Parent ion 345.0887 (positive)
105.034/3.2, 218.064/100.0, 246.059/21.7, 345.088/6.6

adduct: [M+H]+
formula: C15H15F3N2O2S
rdbe: 8
smiles: n1oc(-c2ccccc2)cc1CSC(C)C(=O)NCC(F)(F)F
instrument: Bruker timsTOF Pro 2
collision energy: 20 eV
ccs: 176.1
